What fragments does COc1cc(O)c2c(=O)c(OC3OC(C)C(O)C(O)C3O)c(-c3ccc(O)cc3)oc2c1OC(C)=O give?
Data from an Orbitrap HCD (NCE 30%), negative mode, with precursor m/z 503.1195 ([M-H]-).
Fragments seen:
# S >30%
357.0592 [C18H13O8-] / 356.0512 [C18H12O8-]
# W <5%
342.0359 [C17H10O8-] / 341.0280 [C17H9O8-] / 314.0421 [C16H10O7-] / 300.0259 [C15H8O7-] / 299.0179 [C15H7O7-]
